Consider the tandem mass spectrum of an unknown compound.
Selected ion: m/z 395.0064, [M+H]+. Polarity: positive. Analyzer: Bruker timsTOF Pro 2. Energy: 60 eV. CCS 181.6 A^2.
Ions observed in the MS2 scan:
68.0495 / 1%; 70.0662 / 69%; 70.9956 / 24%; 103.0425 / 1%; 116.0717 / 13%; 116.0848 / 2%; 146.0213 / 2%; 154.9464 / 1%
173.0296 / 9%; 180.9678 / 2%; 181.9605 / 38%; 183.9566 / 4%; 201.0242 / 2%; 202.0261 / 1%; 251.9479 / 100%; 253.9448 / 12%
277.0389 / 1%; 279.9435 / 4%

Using [M+H]+, the arithmetic 395.0064 - 1.0073 gives 393.9991 Da for M.
Allowing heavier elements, C16H15BrN2O3S fits at +1.1 ppm (RDBE 10).
Assign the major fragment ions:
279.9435 C11H7BrNOS+, loss of C5H9NO2
251.9479 C10H7BrNS+, loss of C6H9NO3
173.0296 C10H7NS+, loss of C6H9BrNO3
116.0717 C5H10NO2+, loss of C11H6BrNOS
70.0662 C4H8N+, loss of C12H8BrNO3S; pyrrolinium (proline/pyrrolidine immonium)
Substructures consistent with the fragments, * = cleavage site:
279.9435 *C(=O)Cc1csc(-c2cccc(Br)c2)n1
251.9479 *Cc1csc(-c2cccc(Br)c2)n1
173.0296 *Cc1csc(-c2cccc(*)c2)n1
116.0717 *N1CCCC1C(=O)O
Verdict: O=C(O)C1CCCN1C(=O)Cc1csc(-c2cccc(Br)c2)n1 (formula C16H15BrN2O3S).
